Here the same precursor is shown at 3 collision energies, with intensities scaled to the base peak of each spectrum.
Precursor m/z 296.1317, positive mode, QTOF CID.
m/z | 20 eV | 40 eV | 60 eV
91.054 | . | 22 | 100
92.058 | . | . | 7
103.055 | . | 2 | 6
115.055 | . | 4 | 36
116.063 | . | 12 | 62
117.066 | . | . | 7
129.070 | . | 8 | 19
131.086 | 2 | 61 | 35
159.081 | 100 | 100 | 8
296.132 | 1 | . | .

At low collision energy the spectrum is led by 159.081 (C11H11O+); at high energy, 91.054 (C7H7+) takes over.
{"adduct": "[M+H]+", "fragments": "159.081 C11H11O+, 131.086 C10H11+, 129.070 C10H9+, 116.063 C9H8+, 115.055 C9H7+, 91.054 C7H7+", "formula": "C15H21NO3S", "smiles": "CCS(=O)(=O)CCNC(=O)c1ccc(C)c2c1CCC2"}
